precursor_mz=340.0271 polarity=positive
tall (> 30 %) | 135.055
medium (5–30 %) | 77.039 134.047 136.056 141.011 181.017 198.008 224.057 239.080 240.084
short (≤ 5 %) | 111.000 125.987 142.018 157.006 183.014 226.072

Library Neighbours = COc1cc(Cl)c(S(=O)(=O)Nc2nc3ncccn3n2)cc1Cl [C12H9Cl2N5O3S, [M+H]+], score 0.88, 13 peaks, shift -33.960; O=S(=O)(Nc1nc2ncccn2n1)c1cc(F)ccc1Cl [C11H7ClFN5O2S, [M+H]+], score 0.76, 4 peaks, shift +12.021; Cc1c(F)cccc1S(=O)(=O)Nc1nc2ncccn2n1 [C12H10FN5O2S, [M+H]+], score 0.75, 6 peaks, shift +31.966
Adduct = [M+H]+
Formula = C12H10ClN5O3S
Precursor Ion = C12H11ClN5O3S+
Groups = methoxy; sulfonamide; benzene ring; pyrimidine; aryl chloride
Smiles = COc1ccc(S(=O)(=O)Nc2nc3ncccn3n2)cc1Cl
Instrument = Bruker timsTOF Pro 2
Collision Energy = 40 eV
Ccs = 175.4
